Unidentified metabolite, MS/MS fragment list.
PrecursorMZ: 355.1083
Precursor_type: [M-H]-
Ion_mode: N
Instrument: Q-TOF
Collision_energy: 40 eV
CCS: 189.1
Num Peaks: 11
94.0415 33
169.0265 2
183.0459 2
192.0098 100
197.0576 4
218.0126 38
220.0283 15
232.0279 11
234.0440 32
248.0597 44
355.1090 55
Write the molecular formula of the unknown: C17H17ClN6O
Tentative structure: O=c1[nH]c(CN2CCN(c3cnccn3)CC2)nc2ccc(Cl)cc12
